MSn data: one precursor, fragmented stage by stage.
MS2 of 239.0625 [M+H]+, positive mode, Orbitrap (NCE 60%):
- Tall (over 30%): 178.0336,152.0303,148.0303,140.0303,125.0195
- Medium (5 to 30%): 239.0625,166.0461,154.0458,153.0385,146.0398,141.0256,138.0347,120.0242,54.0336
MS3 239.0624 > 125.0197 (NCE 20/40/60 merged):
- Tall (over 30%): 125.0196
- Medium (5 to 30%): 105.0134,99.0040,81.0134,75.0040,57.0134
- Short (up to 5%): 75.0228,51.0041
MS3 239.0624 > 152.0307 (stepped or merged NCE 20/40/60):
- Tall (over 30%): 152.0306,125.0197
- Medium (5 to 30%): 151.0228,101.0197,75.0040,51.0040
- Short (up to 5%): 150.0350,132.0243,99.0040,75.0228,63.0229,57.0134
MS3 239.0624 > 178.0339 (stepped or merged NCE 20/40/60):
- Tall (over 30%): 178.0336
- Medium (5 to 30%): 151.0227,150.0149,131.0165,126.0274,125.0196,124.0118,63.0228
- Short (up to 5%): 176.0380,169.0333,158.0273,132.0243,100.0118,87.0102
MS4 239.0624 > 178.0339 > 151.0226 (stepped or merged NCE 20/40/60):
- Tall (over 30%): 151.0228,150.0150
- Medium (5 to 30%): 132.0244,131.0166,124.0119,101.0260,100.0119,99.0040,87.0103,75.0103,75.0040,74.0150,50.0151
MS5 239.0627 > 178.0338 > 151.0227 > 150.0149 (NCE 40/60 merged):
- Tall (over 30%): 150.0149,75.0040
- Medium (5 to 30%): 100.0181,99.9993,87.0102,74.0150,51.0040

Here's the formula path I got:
C11H9F2N2O2+ -(C2H5O2)-> C9H4F2N2+ -(CHN)-> C8H3F2N+ -(H)-> C8H2F2N+
{"formula": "C11H8F2N2O2", "smiles": "Cc1cc(C(=O)O)nn1-c1c(F)cccc1F"}
